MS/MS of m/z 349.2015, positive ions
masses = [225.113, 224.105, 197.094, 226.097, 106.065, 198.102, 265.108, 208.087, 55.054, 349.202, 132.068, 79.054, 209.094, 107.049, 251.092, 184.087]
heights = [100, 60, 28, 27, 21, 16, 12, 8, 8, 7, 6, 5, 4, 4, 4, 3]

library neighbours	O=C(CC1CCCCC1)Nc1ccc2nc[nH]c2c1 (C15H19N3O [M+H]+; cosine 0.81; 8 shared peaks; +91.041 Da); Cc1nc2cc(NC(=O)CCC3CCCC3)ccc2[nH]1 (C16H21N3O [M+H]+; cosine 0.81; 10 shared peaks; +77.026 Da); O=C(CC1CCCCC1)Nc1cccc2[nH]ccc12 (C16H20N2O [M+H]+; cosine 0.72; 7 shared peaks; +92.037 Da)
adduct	[M+H]+
candidate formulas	C13H28N6O3S (-0.4 ppm), C20H28O5 (+1.6 ppm), C17H29FO6 (-1.7 ppm), C21H24N4O (-2.3 ppm), C18H33FOS2 (-4.2 ppm); 16 CHNOPSFCl formulas within 5 ppm
formula	C21H24N4O
groups	amide, benzene ring, imidazole, pyrimidine
name	3-CYCLOPENTYL-N-(4-{7-METHYLIMIDAZO[1,2-A]PYRIMIDIN-2-YL}PHENYL)PROPANAMIDE
smiles	Cc1ccn2cc(-c3ccc(NC(=O)CCC4CCCC4)cc3)nc2n1
instrument	Orbitrap ID-X
collision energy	NCE 75
